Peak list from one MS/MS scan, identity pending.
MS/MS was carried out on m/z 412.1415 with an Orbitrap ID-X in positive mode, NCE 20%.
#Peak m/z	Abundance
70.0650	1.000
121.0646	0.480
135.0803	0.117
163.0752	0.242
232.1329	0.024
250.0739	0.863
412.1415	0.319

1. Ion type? [M+H]+
2. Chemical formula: C22H22ClN3O3
3. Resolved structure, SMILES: COc1ccccc1CCC(=O)N1CCCC1c1nc(-c2cccc(Cl)c2)no1
4. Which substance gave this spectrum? 1-{2-[3-(3-CHLOROPHENYL)-1,2,4-OXADIAZOL-5-YL]PYRROLIDIN-1-YL}-3-(2-METHOXYPHENYL)PROPAN-1-ONE
